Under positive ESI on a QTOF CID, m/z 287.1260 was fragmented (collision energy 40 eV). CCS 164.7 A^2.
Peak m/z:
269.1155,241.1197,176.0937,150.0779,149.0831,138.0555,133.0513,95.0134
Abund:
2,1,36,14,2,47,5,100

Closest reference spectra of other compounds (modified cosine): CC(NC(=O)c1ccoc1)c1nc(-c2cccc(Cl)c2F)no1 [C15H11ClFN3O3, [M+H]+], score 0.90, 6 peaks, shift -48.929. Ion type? [M+H]+. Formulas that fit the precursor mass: C13H14N6O2 (+3.1 ppm), C9H20ClFN4O3 (-7.2 ppm), C11H24Cl2N2O2 (-9.6 ppm); 33 CHNOPSFCl formulas within 10 ppm. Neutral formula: C13H14N6O2. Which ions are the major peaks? 176.0937 C8H10N5+; 138.0555 C7H8NO2+; 95.0134 C5H3O2+. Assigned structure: Cn1ncc2c(NCCNC(=O)c3ccco3)ncnc21.
